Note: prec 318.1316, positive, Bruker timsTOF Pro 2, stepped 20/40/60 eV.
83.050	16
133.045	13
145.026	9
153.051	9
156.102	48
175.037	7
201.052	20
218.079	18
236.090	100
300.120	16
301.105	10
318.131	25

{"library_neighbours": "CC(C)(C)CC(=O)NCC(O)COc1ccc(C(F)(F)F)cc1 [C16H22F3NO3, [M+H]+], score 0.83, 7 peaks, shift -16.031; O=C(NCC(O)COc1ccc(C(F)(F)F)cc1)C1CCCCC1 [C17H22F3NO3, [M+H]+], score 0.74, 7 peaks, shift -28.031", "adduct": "[M+H]+", "formula": "C15H18F3NO3", "fragments": "301.105 C15H16F3O3+; 300.120 C15H17F3NO2+; 236.090 C10H13F3NO2+; 218.079 C10H11F3NO+; 201.052 C10H8F3O+; 156.102 C8H14NO2+; 145.026 C7H4F3+; 83.050 C5H7O+", "smiles": "O=C(NCC(O)COc1ccc(C(F)(F)F)cc1)C1CCC1"}
